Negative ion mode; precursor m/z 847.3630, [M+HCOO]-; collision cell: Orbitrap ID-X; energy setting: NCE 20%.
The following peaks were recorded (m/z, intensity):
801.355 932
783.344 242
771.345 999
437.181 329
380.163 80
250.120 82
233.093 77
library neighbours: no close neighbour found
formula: C40H50N8O10
precursor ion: C41H51N8O12-
class: Carboxylic acids and derivatives / Amino acids, peptides, and analogues
smiles: C1CC(C(=O)NC(CO)C(N)=O)N(C(=O)C(Cc2ccc(O)cc2)NC(=O)CNC(=O)C(Cc2ccccc2)NC(=O)C(C)NC(=O)C(N)Cc2ccc(O)cc2)C1
name: Dermorphin
